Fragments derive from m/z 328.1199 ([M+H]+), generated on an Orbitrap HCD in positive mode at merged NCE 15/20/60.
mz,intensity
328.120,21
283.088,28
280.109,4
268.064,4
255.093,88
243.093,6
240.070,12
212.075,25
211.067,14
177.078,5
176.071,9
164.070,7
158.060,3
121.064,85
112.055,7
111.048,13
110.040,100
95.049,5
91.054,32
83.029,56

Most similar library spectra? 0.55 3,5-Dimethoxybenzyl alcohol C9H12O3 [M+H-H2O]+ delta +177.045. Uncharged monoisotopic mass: 327.1132. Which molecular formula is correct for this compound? C16H14FN5O2. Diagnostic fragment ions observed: 91.054 = benzyl/tropylium. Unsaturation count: 12. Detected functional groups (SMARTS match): amide; methoxy; benzene ring; aryl fluoride. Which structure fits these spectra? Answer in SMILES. COc1cccc(CNC(=O)c2nnn(-c3ccc(F)cc3)n2)c1.
